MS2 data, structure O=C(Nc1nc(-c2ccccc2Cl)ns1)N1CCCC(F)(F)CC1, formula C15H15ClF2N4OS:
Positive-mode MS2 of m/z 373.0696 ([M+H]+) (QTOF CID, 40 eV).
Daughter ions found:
79.054 0.17 "C6H7+"; 99.061 0.46 "C6H8F+"; 100.056 0.09 "C5H7FN+"; 116.087 0.07 "C6H11FN+"; 136.094 0.06 "C6H12F2N+"; 142.067 0.58 "C7H9FNO+"; 162.073 0.59 "C7H10F2NO+"; 169.983 0.19; 237.984 1.00 "C9H5ClN3OS+"; 373.069 0.06 "C15H16ClF2N4OS+"
CCS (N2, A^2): 183.5
